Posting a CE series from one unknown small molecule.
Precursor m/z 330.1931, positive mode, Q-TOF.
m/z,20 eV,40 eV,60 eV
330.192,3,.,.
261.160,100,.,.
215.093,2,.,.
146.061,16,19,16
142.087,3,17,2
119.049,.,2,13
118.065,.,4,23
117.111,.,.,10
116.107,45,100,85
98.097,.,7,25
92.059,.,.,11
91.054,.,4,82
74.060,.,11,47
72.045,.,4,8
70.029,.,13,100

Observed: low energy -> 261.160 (C15H21N2O2+) base peak; high energy -> 70.029 (C3H4NO+) base peak.
Ionization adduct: [M+H]+. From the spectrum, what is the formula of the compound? C17H23N5O2. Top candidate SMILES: CCC1CN(C(=O)NCc2ccc(Cn3cncn3)cc2)CCO1.
